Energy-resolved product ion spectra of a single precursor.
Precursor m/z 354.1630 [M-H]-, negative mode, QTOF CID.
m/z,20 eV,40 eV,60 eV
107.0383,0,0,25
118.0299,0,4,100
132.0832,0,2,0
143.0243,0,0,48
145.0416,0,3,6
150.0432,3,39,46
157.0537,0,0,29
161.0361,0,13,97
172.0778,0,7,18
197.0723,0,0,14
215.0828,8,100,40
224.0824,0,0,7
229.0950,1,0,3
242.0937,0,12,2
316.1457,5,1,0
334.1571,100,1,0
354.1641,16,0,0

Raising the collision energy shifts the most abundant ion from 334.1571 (C20H20N3O2-) to 118.0299 (C7H4NO-).
{"fragments": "334.1571 C20H20N3O2-; 242.0937 C13H12N3O2-; 215.0828 C12H11N2O2-; 197.0723 C12H9N2O-; 161.0361 C8H5N2O2-; 157.0537 C10H7NO-; 143.0243 C8H3N2O-; 118.0299 C7H4NO-", "formula": "C20H22FN3O2", "smiles": "NC(=O)c1ccc(F)c(NC(=O)C2CCCN(Cc3ccccc3)C2)c1"}
